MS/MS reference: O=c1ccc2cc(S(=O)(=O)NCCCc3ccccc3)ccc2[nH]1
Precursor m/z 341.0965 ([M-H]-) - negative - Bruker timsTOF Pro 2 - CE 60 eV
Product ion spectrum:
143.038 [100] "C9H5NO-"
114.035 [28] "C8H4N-"
142.030 [18] "C9H4NO-"
159.034 [8]
115.043 [3] "C8H5N-"
89.027 [3]
